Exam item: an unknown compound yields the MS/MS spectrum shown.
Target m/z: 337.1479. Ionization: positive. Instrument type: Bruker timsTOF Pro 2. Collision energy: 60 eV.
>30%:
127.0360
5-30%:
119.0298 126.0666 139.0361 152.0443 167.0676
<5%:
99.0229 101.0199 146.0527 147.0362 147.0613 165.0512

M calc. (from [M+H]+): 337.1479 - 1.0073 = 336.1406 Da
Taking C16H18F2N4O2 from the 55 candidates at 10 ppm (+2.5 ppm error, RDBE 9).
Annotated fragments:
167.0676 C10H9F2+, loss of C6H10N4O2
152.0443 C6H6N3O2+, loss of C10H13F2N
139.0361 C8H5F2+, loss of C8H14N4O2
127.0360 C7H5F2+, loss of C9H14N4O2
126.0666 C5H8N3O+, loss of C11H11F2NO
These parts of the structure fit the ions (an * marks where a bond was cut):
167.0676 *C1(c2ccc(F)cc2F)CCC1
126.0666 *CCCc1nc(=O)[nH][nH]1
Matched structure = 1-(2,4-difluorophenyl)-N-[3-(5-oxo-2,5-dihydro-1H-1,2,4-triazol-3-yl)propyl]cyclobutane-1-carboxamide, C16H18F2N4O2, C1CCC1(C(=O)NCCCc1nc(=O)[nH][nH]1)c1ccc(F)cc1F
